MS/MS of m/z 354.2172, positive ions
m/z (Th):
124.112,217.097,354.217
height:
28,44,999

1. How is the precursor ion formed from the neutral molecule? [M+H]+
2. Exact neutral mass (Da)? 353.2103
3. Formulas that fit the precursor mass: C21H27N3O2 (-1.1 ppm), C12H29FN7O2P (-1.5 ppm), C14H32FN5S2 (+4.6 ppm); 14 CHNOPSFCl formulas within 5 ppm
4. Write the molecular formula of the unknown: C21H27N3O2
5. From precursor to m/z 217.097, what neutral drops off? C9H15N
6. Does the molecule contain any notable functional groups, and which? methoxy, tertiary amine, benzene ring, pyridine, pyrrolidine
7. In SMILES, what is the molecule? c1(N2CC(N3CC4CCCC4C3)C2)ccnc2cc(OC)c(OC)cc12
8. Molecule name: 6,7-dimethoxy-4-(3-{octahydrocyclopenta[c]pyrrol-2-yl}azetidin-1-yl)quinoline
9. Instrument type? Orbitrap ID-X
10. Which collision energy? NCE 20%
